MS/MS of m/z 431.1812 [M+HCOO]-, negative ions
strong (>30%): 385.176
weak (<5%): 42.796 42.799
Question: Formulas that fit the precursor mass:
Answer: C14H23FN8O4 (+1.0 ppm), C21H26N2O5 (-3.0 ppm), C20H32FO2PS (-3.8 ppm), C9H23F5N8O3 (+4.3 ppm), C18H36Cl2O2S (+4.4 ppm); 43 CHNOPSFCl formulas within 5 ppm
Question: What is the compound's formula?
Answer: C21H26N2O5
Question: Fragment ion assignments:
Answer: 385.176 C21H25N2O5-
Question: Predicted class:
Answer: Benzoxazines / Benzoxazinones
Question: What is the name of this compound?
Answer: Olodaterol
Question: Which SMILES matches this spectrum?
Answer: COc1ccc(CC(C)(C)NCC(O)c2cc(O)cc3c2OCC(=O)N3)cc1
Question: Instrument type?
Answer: Orbitrap ID-X
Question: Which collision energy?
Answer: NCE 15
